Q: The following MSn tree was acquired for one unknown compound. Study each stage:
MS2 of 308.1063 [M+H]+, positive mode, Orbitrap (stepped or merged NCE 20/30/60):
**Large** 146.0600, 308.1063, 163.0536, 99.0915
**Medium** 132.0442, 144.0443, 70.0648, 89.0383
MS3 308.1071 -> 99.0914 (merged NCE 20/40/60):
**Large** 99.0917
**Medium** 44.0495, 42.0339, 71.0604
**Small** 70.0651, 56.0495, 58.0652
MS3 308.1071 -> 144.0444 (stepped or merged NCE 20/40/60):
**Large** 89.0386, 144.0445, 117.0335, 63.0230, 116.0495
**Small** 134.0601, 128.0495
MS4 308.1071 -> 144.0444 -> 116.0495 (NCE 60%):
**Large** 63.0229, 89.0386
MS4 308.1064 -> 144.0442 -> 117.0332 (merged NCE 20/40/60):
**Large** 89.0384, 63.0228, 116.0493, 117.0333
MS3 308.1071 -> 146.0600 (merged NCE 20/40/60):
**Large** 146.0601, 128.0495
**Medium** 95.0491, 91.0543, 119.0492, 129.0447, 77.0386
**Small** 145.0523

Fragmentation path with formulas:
C14H18N3O3S+ -(C9H7NO3S)-> C5H11N2+
C14H18N3O3S+ -(C5H12N2O2S)-> C9H6NO+ -(CO)-> C8H6N+
C14H18N3O3S+ -(C5H12N2O2S)-> C9H6NO+ -(CHN)-> C8H5O+
C14H18N3O3S+ -(C5H10N2O2S)-> C9H8NO+
- Formula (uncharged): C14H17N3O3S
- Compound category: Organoheterocyclic compounds > Isoquinolines and derivatives > Isoquinolones and derivatives
- What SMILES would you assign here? O=c1[nH]ccc2c(S(=O)(=O)N3CCCNCC3)cccc12
- Structure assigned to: Hydroxyfasudil
